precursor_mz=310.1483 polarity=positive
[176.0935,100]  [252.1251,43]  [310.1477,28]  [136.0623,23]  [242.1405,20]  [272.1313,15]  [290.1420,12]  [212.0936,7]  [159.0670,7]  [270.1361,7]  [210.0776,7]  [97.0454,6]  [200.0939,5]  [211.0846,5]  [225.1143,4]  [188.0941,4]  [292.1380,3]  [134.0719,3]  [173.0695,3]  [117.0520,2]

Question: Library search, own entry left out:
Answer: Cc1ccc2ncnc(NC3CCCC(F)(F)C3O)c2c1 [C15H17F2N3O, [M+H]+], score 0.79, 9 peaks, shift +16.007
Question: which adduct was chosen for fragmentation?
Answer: [M+H]+
Question: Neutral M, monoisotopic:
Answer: 309.1401
Question: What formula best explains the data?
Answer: C14H17F2N5O
Question: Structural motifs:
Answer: alcohol, imidazole, pyrimidine
Question: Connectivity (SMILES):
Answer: C1(n2cnc3c(NC4CCCC(F)(F)C4O)ncnc32)CC1
Question: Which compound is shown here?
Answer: rac-(1R,6S)-6-[(9-cyclopropyl-9H-purin-6-yl)amino]-2,2-difluorocyclohexan-1-ol
Question: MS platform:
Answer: Bruker timsTOF Pro 2
Question: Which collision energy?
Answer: 40 eV
Question: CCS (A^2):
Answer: 169.6
